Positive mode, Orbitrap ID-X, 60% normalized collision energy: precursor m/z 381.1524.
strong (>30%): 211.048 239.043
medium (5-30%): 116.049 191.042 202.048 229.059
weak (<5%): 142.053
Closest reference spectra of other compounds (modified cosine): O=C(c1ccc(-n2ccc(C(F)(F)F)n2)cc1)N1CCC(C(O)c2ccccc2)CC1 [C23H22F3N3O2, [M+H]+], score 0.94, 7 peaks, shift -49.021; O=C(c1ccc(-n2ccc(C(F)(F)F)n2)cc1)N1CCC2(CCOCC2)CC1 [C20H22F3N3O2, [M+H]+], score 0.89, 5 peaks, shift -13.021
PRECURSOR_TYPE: [M+H]+
Formula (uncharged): C18H19F3N4O2
Anyone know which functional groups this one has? amide; benzene ring; pyrazole; trifluoromethyl
Proposed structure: CNC(=O)C1(NC(=O)c2cccc(-n3nccc3C(F)(F)F)c2)CCCC1
